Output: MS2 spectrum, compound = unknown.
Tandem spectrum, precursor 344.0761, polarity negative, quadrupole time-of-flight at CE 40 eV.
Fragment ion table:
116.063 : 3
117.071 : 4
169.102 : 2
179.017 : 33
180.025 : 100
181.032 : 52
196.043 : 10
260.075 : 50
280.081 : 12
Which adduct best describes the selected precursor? [M-H]-. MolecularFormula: C15H17F2NO4S. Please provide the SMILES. O=C(O)C1CN(S(=O)(=O)c2ccc3c(c2)CCC3)CCC1(F)F.
